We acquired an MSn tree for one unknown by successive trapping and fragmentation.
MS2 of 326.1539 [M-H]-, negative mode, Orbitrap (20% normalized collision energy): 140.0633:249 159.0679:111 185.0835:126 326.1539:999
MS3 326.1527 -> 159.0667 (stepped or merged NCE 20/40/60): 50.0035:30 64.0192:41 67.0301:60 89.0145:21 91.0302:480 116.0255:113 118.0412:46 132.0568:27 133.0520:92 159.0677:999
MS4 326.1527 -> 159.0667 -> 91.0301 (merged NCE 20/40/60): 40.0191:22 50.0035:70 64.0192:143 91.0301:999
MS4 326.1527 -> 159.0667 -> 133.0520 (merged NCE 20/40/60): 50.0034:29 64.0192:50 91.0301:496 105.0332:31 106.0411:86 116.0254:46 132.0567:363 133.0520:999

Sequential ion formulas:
C16H17FN7- -(C8H10FN3)-> C8H7N4- -(C3H4N2)-> C5H3N2-
C16H17FN7- -(C8H10FN3)-> C8H7N4- -(C2H2)-> C6H5N4-
Q: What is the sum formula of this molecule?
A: C16H18FN7
Q: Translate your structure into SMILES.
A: CCc1ncnc(N2CCN(c3ncnc4cc[nH]c34)CC2)c1F
